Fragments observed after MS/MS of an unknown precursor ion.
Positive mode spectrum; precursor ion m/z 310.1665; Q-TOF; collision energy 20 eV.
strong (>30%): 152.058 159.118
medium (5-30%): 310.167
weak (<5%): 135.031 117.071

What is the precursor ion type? [M+H]+
Mass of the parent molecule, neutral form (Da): 309.1590
Composition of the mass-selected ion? C17H20N5O+
MS2 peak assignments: 159.118 C12H15+; 152.058 C5H6N5O+; 135.031 C5H3N4O+
Which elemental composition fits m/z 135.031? C5H3N4O+
What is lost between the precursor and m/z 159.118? C5H5N5O
Which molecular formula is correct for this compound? C17H19N5O
Double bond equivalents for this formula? 11
Substructures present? benzene ring, pyrazole, pyrimidine
Name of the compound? 6-{[6-(propan-2-yl)-2,3-dihydro-1H-inden-1-yl]amino}-1H,4H,7H-pyrazolo[3,4-d]pyrimidin-4-one
In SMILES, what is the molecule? CC(C)c1ccc2c(c1)C(Nc1nc(=O)c3cn[nH]c3[nH]1)CC2
